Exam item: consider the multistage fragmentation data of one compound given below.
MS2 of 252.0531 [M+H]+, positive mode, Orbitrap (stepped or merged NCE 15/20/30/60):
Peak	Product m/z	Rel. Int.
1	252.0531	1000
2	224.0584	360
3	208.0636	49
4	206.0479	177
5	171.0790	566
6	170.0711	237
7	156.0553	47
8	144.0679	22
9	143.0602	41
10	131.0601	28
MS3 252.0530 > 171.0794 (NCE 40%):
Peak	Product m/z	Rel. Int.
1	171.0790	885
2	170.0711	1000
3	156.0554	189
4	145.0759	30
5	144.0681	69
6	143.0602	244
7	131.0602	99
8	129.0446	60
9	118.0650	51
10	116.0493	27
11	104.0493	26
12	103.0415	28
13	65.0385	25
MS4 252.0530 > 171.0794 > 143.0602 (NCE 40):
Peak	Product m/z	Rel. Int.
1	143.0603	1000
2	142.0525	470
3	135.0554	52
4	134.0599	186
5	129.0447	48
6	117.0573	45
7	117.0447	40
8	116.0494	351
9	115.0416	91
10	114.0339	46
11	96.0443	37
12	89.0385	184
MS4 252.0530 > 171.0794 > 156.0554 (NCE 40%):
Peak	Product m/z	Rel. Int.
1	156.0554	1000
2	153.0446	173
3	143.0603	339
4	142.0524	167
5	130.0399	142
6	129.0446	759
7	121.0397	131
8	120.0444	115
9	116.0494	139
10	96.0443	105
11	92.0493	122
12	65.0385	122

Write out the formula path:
C11H11ClN3O2+ -(CH2ClO2)-> C10H9N3+ -(CH2N)-> C9H7N2+
C11H11ClN3O2+ -(CH2ClO2)-> C10H9N3+ -(CH3)-> C9H6N3+
Formula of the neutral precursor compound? C11H10ClN3O2
SMILES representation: n1c(C)cc(C)n1-c1ccc(Cl)c(C(=O)O)n1
